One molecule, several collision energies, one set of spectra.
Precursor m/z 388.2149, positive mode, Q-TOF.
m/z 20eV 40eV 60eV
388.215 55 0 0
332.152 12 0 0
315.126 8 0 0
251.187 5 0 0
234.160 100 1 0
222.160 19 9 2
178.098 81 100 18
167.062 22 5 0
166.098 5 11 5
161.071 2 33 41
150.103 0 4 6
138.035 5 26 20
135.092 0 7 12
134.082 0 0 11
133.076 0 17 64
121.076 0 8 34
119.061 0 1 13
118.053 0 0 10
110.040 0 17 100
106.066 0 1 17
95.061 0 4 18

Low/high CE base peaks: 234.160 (C13H20N3O+) / 110.040 (C6H5FN+).
Q: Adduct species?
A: [M+H]+
Q: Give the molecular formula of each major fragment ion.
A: 332.152 C16H19FN5O2+, 234.160 C13H20N3O+, 222.160 C12H20N3O+, 178.098 C9H12N3O+, 167.062 C8H8FN2O+, 166.098 C8H12N3O+, 161.071 C9H9N2O+, 138.035 C7H5FNO+
Q: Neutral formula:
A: C20H26FN5O2
Q: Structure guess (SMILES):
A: Cn1cc(C2C(CNC(=O)Cc3ccc(F)cn3)CC(=O)N2C(C)(C)C)cn1
